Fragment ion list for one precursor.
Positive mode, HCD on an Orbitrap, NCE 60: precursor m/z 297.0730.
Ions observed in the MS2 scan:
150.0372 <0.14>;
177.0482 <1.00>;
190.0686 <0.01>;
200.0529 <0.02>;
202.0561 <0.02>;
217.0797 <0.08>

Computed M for [M+H]+: 297.0730 - 1.0073 = 296.0657
Exam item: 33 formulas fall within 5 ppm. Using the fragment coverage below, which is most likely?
C11H10F2N6S +0.5 ppm, 94%
C13H16N2O2S2 +1.4 ppm, 100%
C8H11F3N6OS -3.3 ppm, 100%
Equal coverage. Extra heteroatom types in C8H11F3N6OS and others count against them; C13H16N2O2S2 stands (+1.4 ppm, RDBE 7).
Fragment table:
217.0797 C12H13N2S+, loss of CH4O2S
177.0482 C9H9N2S+, loss of C4H8O2S
150.0372 C8H8NS+, loss of C5H9NO2S
All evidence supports C13H16N2O2S2 with the connectivity Cc1cccc2nc(N3CCC(S(C)(=O)=O)C3)sc12.
